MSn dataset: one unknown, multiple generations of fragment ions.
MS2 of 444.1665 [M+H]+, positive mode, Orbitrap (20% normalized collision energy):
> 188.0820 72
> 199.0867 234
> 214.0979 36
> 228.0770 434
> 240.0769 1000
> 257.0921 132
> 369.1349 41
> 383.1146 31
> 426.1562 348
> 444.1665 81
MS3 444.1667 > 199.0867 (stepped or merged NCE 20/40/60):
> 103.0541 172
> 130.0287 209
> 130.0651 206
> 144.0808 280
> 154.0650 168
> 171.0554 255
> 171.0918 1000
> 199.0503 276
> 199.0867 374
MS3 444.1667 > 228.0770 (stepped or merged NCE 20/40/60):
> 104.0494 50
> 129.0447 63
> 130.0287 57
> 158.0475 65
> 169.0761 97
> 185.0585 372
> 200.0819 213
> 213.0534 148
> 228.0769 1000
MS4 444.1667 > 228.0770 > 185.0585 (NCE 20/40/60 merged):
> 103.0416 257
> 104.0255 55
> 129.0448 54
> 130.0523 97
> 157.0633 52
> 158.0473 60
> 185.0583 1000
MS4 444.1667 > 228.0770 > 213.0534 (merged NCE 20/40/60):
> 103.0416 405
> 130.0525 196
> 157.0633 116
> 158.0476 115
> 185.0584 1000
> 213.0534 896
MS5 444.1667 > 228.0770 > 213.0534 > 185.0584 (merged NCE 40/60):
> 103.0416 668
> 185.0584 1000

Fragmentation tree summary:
C24H22N5O4+ -(C12H11N3O3)-> C12H11N2O+
C24H22N5O4+ -(C12H12N2O2)-> C12H10N3O2+ -(C2H3O)-> C10H7N3O+
C24H22N5O4+ -(C12H12N2O2)-> C12H10N3O2+ -(CH3)-> C11H7N3O2+ -(CO)-> C10H7N3O+
formula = C24H21N5O4
class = Organoheterocyclic compounds > Diazanaphthalenes > Benzodiazines
np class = Alkaloids / Anthranilic acid alkaloids
smiles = CC1NC2N(C1=O)c1ccccc1C21CC2C(=O)N(C)C(O1)c1nc3ccccc3c(=O)n12
name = Cottoquinazoline F
